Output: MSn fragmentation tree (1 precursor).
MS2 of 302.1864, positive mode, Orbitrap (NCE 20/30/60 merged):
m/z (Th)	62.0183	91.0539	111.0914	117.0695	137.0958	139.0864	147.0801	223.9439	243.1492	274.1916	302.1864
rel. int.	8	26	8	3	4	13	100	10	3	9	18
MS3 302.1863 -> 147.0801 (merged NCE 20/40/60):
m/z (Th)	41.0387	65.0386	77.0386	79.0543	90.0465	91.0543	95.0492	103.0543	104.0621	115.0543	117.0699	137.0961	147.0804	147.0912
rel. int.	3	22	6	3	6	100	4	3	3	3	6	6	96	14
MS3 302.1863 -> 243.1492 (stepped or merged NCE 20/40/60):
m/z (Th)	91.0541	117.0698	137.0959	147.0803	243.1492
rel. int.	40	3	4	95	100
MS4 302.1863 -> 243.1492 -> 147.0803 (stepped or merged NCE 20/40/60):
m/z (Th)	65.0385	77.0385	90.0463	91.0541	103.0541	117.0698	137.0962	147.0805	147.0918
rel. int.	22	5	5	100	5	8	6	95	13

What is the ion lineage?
C17H24N3O2+ -(C7H13N3O)-> C10H11O+
C17H24N3O2+ -(C2H5NO)-> C15H19N2O+ -(C5H8N2)-> C10H11O+
ADDUCT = [M+H]+
FORMULA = C17H23N3O2
SMILES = C1C(N2CCNC(=O)C2)CN1C(=O)c1ccc(CCC)cc1
